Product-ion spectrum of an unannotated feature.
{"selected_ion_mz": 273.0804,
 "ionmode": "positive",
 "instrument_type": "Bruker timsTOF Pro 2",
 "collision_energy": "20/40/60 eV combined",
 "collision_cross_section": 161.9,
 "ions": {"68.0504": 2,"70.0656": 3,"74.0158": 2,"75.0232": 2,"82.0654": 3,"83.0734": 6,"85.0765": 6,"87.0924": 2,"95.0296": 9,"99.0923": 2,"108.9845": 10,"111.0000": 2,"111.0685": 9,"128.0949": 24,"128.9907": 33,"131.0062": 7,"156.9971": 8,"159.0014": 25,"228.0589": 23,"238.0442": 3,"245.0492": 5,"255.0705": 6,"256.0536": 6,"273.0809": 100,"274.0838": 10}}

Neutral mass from [M+H]+: 273.0804 - 1.0073 = 272.0731 Da.
Of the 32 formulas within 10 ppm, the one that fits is C12H14ClFN2O2 (+1.2 ppm, RDBE 6).
Diagnostic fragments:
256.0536 C12H12ClFNO2+, loss of ammonia (H3N)
228.0589 C11H12ClFNO+, loss of formamide (or NH3 + CO) (CH3NO)
159.0014 C7H5ClFO+, loss of C5H10N2O
131.0062 C6H5ClF+, loss of C6H10N2O2
128.9907 C6H3ClF+, loss of C6H12N2O2
128.0949 C6H12N2O+, loss of C6H3ClFO
111.0685 C6H9NO+, loss of C6H6ClFNO
108.9845 C6H2Cl+, loss of C6H13FN2O2
95.0296 C6H4F+, loss of C6H11ClN2O2
What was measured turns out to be NC1CCN(C(=O)COc2ccc(F)c(Cl)c2)C1, i.e. C12H14ClFN2O2.
